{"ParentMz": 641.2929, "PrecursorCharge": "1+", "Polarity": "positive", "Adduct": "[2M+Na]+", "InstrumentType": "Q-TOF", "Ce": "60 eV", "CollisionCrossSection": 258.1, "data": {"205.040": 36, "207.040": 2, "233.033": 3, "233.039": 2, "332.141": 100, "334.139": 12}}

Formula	C15H23N3O2S
Fragments	205.040 C8H10N2NaOS+
Smiles	Cc1cc(C(=O)NC(C)(C)C(=O)NCC2CCCC2)ns1
